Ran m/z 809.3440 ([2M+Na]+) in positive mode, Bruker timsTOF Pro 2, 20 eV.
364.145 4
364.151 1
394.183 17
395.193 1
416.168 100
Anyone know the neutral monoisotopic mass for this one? 393.1776
Empirical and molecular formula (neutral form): C19H22F3N5O
PRECURSOR_FORMULA: C38H44F6N10NaO2+
